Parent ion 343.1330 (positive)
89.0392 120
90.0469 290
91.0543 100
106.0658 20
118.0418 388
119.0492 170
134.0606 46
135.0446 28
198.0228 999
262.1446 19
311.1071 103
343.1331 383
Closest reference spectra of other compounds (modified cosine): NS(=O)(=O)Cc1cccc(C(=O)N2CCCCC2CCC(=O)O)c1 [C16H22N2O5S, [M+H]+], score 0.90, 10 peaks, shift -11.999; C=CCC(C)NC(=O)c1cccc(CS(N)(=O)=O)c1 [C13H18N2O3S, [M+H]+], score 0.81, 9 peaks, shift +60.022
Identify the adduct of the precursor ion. [M+H]+
Anyone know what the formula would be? C15H22N2O5S
Which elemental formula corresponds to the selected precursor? C15H23N2O5S+
Top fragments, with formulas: 198.0228 C8H8NO3S+, 119.0492 C8H7O+, 118.0418 C8H6O+, 90.0469 C7H6+, 89.0392 C7H5+
Compound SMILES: COCC1CN(C(=O)c2cccc(CS(N)(=O)=O)c2)CC(C)O1
Chemical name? {3-[2-(methoxymethyl)-6-methylmorpholine-4-carbonyl]phenyl}methanesulfonamide
Which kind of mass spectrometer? Bruker timsTOF Pro 2
CE: stepped 20/40/60 eV
CCS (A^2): 175.2
